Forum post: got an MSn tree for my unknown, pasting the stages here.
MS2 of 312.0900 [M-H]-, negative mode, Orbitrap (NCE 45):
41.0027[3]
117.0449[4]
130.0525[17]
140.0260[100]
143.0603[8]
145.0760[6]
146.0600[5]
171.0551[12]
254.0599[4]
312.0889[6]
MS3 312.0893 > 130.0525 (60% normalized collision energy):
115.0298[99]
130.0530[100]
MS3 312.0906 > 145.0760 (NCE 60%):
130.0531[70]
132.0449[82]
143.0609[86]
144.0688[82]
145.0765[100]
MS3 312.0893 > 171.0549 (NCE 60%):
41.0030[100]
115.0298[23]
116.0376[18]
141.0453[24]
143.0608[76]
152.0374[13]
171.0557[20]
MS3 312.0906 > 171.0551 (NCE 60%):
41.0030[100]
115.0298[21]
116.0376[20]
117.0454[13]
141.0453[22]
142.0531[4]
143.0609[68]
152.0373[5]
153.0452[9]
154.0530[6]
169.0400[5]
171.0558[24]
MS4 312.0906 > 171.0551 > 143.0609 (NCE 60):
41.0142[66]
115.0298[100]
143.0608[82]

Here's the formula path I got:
C17H15ClN3O- -(C8H6ClNO)-> C9H9N2-
C17H15ClN3O- -(C7H8ClN)-> C10H7N2O- -(CO)-> C9H7N2-
formula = C17H16ClN3O
smiles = Cc1ccc(NC(=O)CCc2ccc3nc[nH]c3c2)cc1Cl
name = 3-(1H-1,3-BENZODIAZOL-5-YL)-N-(3-CHLORO-4-METHYLPHENYL)PROPANAMIDE
